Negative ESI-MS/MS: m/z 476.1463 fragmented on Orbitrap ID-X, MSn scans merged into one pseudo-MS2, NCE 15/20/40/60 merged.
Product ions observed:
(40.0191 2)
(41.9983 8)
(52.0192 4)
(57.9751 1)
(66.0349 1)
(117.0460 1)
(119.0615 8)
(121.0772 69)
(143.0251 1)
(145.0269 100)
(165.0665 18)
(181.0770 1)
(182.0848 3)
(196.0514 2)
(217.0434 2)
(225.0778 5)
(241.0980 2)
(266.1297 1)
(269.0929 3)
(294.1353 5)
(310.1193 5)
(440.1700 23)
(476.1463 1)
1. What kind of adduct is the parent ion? [M+Cl]-
2. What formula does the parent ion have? C23H22ClF3N5O-
3. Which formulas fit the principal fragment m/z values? 440.1700 C23H21F3N5O-; 145.0269 C7H4F3-; 41.9983 CNO-
4. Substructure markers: 41.9983 = cyanate
5. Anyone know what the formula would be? C23H22F3N5O
6. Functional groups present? amide, tertiary amine, benzene ring, piperazine, trifluoromethyl
7. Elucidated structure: N(C(=O)c1ccc(C(F)(F)F)cc1)c1cccc(-c2ccc(N3CCN(C)CC3)nn2)c1
